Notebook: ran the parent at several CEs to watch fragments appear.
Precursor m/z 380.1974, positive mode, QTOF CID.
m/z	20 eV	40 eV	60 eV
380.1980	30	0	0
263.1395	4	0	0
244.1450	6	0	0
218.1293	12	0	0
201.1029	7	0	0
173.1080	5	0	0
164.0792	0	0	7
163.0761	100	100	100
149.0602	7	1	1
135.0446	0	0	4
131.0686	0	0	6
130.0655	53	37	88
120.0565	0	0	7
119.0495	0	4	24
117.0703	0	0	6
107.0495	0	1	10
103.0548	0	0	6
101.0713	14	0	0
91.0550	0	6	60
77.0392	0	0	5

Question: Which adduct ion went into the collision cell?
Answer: [M+H]+
Question: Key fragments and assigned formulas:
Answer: 218.1293 C12H16N3O+; 163.0761 C10H11O2+; 130.0655 C9H8N+; 119.0495 C8H7O+; 101.0713 C4H9N2O+; 91.0550 C7H7+
Question: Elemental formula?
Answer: C22H25N3O3
Question: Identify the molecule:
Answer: 1-[1-(2,3-dihydro-1,4-benzodioxin-6-yl)ethyl]-3-ethyl-3-[(1H-indol-5-yl)methyl]urea
Question: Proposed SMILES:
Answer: CCN(Cc1ccc2[nH]ccc2c1)C(=O)NC(C)c1ccc2c(c1)OCCO2
